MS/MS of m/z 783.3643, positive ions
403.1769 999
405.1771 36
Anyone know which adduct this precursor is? [2M+Na]+
Predicted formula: C20H29ClN2O3
Q: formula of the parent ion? C40H58Cl2N4NaO6+
Count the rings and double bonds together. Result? 7
Instrument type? Bruker timsTOF Pro 2
Collision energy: 20 eV
CCS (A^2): 285.6
